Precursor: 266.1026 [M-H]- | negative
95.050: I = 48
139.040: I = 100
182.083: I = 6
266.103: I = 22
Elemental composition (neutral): C13H17NO5. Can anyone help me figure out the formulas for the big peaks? 182.083 C9H12NO3-, 139.040 C7H7O3-, 95.050 C6H7O-. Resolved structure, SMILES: c1c(C)oc(C(=O)N2CCOC(CC(=O)O)C2)c1C. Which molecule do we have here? 2-[4-(3,5-dimethylfuran-2-carbonyl)morpholin-2-yl]acetic acid. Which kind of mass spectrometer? Bruker timsTOF Pro 2. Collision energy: stepped 20/40/60 eV. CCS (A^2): 173.3.
